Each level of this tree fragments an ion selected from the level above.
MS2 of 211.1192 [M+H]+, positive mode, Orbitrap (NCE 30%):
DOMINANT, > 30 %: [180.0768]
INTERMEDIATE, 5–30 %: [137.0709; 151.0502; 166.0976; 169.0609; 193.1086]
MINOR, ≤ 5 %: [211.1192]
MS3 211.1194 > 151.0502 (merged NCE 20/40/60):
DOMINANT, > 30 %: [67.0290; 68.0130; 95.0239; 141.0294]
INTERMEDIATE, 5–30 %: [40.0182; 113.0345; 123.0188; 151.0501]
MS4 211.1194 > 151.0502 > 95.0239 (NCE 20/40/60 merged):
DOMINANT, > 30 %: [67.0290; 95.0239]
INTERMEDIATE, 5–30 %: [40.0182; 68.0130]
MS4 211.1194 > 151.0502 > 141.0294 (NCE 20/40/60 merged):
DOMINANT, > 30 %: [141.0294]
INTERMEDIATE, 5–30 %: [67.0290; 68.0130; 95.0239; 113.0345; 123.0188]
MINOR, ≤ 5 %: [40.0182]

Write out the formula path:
C9H15N4O2+ -(C2H8N2)-> C7H7N2O2+ -(C3H4O)-> C4H3N2O+
formula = C9H14N4O2
smiles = CCn1cnc(C(=O)NC)c1C(=O)NC
name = Etimizol
